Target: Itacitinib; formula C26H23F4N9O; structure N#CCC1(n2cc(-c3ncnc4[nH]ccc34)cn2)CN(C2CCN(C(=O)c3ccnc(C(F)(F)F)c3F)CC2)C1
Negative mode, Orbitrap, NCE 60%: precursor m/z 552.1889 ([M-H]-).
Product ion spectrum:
m/z (Th)  Intensity  label
184.0622  1000  C9H6N5-
157.0515  747  C8H5N4-
156.0564  29  C9H6N3-
